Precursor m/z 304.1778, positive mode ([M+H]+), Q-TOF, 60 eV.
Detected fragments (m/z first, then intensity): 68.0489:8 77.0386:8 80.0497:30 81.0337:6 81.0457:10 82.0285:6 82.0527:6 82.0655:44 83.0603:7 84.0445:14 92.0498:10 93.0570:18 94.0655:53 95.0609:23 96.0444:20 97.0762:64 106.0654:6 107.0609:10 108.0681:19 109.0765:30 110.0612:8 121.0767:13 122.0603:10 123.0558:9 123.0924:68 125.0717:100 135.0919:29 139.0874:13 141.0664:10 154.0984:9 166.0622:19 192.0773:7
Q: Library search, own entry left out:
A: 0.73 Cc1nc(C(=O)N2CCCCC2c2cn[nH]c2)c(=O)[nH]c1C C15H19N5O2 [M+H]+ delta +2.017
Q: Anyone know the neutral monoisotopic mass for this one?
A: 303.1695
Q: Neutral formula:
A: C15H21N5O2
Q: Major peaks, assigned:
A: 135.0919 C8H11N2+; 125.0717 C6H9N2O+; 123.0924 C7H11N2+; 109.0765 C6H9N2+; 97.0762 C5H9N2+; 95.0609 C5H7N2+; 94.0655 C6H8N+; 80.0497 C5H6N+
Q: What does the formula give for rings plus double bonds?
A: 8
Q: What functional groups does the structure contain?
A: tertiary amine; pyrazole; pyrimidine
Q: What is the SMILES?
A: Cc1cc(C)n(C2CN(Cc3cc(=O)n(C)c(=O)n3C)C2)n1
